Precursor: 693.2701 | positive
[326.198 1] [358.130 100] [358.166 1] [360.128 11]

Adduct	[2M+Na]+
Formula	C17H22ClN3O2
Instrument	Bruker timsTOF Pro 2
Collision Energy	40 eV
Ccs	256.4
